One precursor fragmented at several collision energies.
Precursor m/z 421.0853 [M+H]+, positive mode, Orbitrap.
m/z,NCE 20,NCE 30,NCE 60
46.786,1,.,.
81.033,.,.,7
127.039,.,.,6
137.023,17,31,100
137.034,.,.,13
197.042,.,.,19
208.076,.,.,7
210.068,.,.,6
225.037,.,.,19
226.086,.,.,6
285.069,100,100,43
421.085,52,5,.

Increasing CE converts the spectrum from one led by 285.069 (C15H13N2O2S+) to one led by 137.023 (C7H5O3+).
Key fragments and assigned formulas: 285.069 C15H13N2O2S+; 137.023 C7H5O3+. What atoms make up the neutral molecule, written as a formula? C22H16N2O5S. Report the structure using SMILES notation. O=C(Nc1nc(-c2ccc(O)c(O)c2)c(-c2ccccc2)s1)c1ccc(O)c(O)c1. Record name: COH29.
